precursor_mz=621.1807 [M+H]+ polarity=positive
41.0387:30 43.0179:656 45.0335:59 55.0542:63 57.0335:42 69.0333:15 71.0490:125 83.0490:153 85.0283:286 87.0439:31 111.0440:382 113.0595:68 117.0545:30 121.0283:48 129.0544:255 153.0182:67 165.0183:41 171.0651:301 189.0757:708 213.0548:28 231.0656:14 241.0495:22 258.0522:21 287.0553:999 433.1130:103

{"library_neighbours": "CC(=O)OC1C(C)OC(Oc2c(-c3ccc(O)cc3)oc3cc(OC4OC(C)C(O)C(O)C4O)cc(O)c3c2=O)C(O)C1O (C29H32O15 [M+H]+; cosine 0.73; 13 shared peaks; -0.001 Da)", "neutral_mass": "620.1741", "formula": "C29H32O15", "fragments": "287.0553 C15H11O6+, 189.0757 C8H13O5+, 171.0651 C8H11O4+, 111.0440 C6H7O2+, 43.0179 C2H3O+", "diagnostic_ions": "153.0182 = flavonoid A-ring RDA ion (1,3A+)", "class": "Phenylpropanoids and polyketides > Flavonoids > Flavonoid glycosides", "np_class": "Shikimates and Phenylpropanoids; Flavonoids", "smiles": "CC(=O)OC1C(O)C(C)OC(Oc2c(-c3ccc(O)cc3)oc3cc(OC4OC(C)C(O)C(O)C4O)cc(O)c3c2=O)C1O", "reported_from": "Psacalium megaphyllum", "instrument": "Orbitrap ID-X, MSn scans merged into one pseudo-MS2", "collision_energy": "NCE 15/20/40/60 merged"}
